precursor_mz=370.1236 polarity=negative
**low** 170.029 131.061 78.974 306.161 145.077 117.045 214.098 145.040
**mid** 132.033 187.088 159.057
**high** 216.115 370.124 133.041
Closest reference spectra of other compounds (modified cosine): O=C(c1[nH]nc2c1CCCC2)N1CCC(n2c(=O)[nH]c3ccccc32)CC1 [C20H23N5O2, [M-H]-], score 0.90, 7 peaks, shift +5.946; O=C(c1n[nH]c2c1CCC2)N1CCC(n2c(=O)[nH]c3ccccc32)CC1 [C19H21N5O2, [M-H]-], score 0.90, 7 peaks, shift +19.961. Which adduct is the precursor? [M-H]-. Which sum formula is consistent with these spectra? C19H21N3O3S. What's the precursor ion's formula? C19H20N3O3S-. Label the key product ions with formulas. 216.115 C12H14N3O-; 187.088 C11H11N2O-; 159.057 C9H7N2O-; 133.041 C7H5N2O-; 132.033 C7H4N2O-. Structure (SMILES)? c1ccccc1CS(=O)(=O)N1CCC(n2c(=O)[nH]c3ccccc32)CC1. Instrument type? Bruker timsTOF Pro 2. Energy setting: stepped 20/40/60 eV. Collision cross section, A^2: 185.1.
